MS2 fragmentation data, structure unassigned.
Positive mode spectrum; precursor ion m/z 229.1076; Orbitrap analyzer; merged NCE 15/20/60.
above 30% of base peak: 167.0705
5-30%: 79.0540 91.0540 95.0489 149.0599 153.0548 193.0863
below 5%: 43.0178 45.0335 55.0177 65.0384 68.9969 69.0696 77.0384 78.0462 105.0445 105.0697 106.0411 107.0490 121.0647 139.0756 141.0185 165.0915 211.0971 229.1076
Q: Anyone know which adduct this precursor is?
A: [M+H]+
Q: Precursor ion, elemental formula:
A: C11H17O5+
Q: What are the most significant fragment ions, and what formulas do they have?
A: 193.0863 C11H13O3+, 167.0705 C9H11O3+, 153.0548 C8H9O3+, 149.0599 C9H9O2+, 95.0489 C6H7O+
Q: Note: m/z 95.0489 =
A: C6H7O+
Q: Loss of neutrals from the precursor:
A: H4O2 (two waters) to 193.0863
Q: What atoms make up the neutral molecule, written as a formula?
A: C11H16O5
Q: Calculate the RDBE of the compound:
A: 4
Q: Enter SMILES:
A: COc1cc(=O)oc(C(C)C(C)O)c1CO
Q: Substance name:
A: (7S,8R)-(-)-Chlamydospordiol
